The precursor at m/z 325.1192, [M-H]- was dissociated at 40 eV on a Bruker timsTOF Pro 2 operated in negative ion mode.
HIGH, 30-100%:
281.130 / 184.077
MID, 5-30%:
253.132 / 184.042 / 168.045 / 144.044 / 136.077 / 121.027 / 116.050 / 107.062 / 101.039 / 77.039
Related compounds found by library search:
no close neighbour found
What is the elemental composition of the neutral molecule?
C18H18N2O4
Molecular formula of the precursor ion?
C18H17N2O4-
Major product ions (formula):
281.130 C17H17N2O2-, 184.077 C12H10NO-, 184.042 C11H6NO2-, 168.045 C11H6NO-, 116.050 C8H6N-
What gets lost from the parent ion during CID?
CO2 (carbon dioxide) to 281.130
Please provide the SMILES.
C1CCN(C(=O)c2nc(-c3ccccc3)oc2C2CC2)C1C(=O)O
